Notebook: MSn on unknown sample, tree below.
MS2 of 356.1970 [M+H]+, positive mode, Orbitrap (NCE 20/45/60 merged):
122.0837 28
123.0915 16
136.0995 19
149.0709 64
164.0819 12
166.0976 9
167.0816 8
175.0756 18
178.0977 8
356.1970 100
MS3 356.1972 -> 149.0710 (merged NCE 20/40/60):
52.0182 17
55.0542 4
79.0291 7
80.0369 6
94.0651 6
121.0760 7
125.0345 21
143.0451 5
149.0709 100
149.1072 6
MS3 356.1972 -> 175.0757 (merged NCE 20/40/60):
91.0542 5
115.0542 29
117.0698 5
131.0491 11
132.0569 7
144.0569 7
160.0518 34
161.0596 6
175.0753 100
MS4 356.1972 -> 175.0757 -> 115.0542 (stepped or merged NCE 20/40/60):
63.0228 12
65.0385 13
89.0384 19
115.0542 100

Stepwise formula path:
C20H26N3O3+ -(C12H17NO2)-> C8H9N2O+
C20H26N3O3+ -(C9H15N3O)-> C11H11O2+ -(C2H4O2)-> C9H7+
Question: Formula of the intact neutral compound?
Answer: C20H25N3O3
Question: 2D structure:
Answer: COc1ccc(C2CCCN2C(=O)c2cnc3n2CCCC3)c(OC)c1
